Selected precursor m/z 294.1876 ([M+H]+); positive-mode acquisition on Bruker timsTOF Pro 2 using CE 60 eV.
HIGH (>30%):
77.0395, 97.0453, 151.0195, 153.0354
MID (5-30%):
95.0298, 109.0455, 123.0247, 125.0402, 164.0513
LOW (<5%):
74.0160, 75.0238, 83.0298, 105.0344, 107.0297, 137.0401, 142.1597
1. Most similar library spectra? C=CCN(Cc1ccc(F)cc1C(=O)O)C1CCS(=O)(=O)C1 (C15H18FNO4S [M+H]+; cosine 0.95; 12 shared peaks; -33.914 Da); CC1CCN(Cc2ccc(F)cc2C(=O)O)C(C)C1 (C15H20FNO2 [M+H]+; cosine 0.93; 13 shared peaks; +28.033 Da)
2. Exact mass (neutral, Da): 293.1791
3. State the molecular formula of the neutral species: C17H24FNO2
4. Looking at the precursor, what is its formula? C17H25FNO2+
5. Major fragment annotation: 164.0513 C9H7FNO+, 153.0354 C8H6FO2+, 151.0195 C8H4FO2+, 125.0402 C7H6FO+, 123.0247 C7H4FO+, 109.0455 C7H6F+, 97.0453 C6H6F+, 95.0298 C6H4F+
6. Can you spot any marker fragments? 109.0455 = fluorobenzyl
7. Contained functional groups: carboxylic acid, tertiary amine, benzene ring, piperidine, aryl fluoride
8. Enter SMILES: CC(C)C1(C)CCN(Cc2ccc(F)cc2C(=O)O)CC1
